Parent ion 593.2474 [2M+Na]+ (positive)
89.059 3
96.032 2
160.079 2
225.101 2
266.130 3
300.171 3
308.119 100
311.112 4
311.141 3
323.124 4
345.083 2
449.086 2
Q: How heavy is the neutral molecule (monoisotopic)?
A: 285.1289
Q: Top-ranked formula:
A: C13H17F2N3O2
Q: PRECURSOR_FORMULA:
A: C26H34F4N6NaO4+
Q: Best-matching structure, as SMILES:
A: Cc1noc(C2CN(C(=O)C3CCCC(F)(F)C3)C2)n1
Q: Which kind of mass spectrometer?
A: Bruker timsTOF Pro 2
Q: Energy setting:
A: 20/40/60 eV combined
Q: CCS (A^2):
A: 233.1
